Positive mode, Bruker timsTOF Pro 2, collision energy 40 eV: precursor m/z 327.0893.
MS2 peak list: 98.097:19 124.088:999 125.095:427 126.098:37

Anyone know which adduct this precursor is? [M+H]+. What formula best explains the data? C14H13F3N4S. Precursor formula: C14H14F3N4S+. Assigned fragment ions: 125.095 C6H11N3+; 124.088 C6H10N3+. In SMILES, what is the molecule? CCc1nnc(CSc2ccc(C#N)c(C(F)(F)F)c2)n1C.
